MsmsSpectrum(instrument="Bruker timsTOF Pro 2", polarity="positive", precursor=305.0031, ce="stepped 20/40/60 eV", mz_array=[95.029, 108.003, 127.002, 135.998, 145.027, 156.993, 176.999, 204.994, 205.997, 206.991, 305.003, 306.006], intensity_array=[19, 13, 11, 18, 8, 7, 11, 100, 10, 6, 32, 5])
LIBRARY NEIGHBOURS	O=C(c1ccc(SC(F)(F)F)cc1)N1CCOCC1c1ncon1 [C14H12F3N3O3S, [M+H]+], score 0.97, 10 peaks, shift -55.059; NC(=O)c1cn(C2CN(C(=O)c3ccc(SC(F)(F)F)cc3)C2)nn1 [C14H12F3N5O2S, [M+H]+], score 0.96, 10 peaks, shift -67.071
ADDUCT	[M+H]+
NEUTRAL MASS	303.9952
FORMULA	C11H7F3N2OS2
PRECURSOR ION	C11H8F3N2OS2+
SMILES	O=C(Nc1nccs1)c1ccc(SC(F)(F)F)cc1
